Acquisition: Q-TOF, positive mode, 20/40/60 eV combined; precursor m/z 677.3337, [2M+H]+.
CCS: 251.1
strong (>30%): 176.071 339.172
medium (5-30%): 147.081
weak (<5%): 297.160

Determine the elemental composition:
C20H22N2O3
Note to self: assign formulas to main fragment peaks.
339.172 C20H23N2O3+; 176.071 C10H10NO2+; 147.081 C10H11O+
Can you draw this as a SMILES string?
CC(=O)NCc1cccc(C(=O)NCCc2ccc3c(c2)CCO3)c1
